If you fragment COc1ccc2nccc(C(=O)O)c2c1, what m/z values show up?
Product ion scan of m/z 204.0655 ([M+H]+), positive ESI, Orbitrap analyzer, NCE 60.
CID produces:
90.0463 (3)
117.0572 (45) = C8H7N+
132.0444 (3)
133.0522 (7)
145.0523 (4) = C9H7NO+
149.0473 (2)
158.0602 (6) = C10H8NO+
161.0473 (100) = C9H7NO2+
176.0710 (2) = C10H10NO2+
189.0425 (2) = C10H7NO3+
204.0661 (3) = C11H10NO3+
